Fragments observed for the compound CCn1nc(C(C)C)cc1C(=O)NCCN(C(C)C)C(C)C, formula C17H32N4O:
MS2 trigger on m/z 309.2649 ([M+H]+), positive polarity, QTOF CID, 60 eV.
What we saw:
164.119 / 1.00 = C9H14N3+
136.088 / 0.86 = C7H10N3+
137.072 / 0.55 = C7H9N2O+
121.064 / 0.12
122.049 / 0.07 = C6H6N2O+
120.056 / 0.06 = C6H6N3+
208.145 / 0.05 = C11H18N3O+
CCS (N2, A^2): 181.5
